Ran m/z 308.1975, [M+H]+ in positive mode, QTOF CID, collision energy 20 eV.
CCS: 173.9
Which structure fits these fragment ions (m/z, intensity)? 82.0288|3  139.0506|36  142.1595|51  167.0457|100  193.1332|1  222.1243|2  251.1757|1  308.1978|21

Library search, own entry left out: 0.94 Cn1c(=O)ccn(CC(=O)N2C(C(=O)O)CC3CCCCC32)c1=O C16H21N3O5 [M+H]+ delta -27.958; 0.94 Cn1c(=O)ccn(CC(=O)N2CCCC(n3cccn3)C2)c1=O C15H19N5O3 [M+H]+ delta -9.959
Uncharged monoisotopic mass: 307.1896
Predicted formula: C16H25N3O3
Major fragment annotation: 167.0457 C7H7N2O3+, 142.1595 C9H20N+, 139.0506 C6H7N2O2+
Proposed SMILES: CCCC1C(C)CCCN1C(=O)Cn1ccc(=O)n(C)c1=O
